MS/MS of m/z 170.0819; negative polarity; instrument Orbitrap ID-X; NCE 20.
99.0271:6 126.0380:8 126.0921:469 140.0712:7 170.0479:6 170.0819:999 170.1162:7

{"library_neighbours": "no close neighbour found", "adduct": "[M-H]-", "candidate_formulas": "C8H13NO3 (-2.1 ppm)", "formula": "C8H13NO3", "precursor_ion": "C8H12NO3-", "fragments": "126.0921 C7H12NO-", "neutral_losses": "CO2 (carbon dioxide) to 126.0921", "smiles": "CN1CC(C)(C(=O)O)CCC1=O"}
